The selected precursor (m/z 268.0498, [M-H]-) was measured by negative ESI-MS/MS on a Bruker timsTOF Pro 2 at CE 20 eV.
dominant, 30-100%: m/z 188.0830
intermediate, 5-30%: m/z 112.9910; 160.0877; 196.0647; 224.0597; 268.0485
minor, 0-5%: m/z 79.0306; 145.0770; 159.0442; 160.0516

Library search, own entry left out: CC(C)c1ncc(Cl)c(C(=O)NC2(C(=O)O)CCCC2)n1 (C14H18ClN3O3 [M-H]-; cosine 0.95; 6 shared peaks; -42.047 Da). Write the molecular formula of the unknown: C11H12ClN3O3. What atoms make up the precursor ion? C11H11ClN3O3-. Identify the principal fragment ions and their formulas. 224.0597 C10H11ClN3O-, 196.0647 C9H11ClN3-, 188.0830 C10H10N3O-, 160.0877 C9H10N3-, 160.0516 C8H6N3O-, 112.9910 C4H2ClN2-. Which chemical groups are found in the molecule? carboxylic acid; amide; pyrimidine; aryl chloride. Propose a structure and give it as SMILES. O=C(NC1(C(=O)O)CCCC1)c1ncncc1Cl.
